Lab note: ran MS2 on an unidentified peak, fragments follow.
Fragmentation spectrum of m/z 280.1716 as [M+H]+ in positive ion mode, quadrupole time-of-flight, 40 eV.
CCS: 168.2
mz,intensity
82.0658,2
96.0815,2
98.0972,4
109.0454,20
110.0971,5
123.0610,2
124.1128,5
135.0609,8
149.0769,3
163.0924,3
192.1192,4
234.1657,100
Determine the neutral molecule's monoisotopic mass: 279.1635. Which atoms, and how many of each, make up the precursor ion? C16H23FNO2+. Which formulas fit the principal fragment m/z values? 234.1657 C15H21FN+, 135.0609 C9H8F+, 124.1128 C8H14N+, 110.0971 C7H12N+, 109.0454 C7H6F+. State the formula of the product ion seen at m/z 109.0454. C7H6F+. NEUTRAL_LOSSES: CH2O2 (formic acid (or H2O + CO)) to 234.1657. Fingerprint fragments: 109.0454 = fluorobenzyl. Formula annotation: C16H22FNO2. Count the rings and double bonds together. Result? 6. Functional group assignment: carboxylic acid, tertiary amine, benzene ring, piperidine, aryl fluoride. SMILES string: C(=O)(O)C(CC)N1CCC(Cc2cccc(F)c2)CC1. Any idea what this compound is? 2-{4-[(3-fluorophenyl)methyl]piperidin-1-yl}butanoic acid.
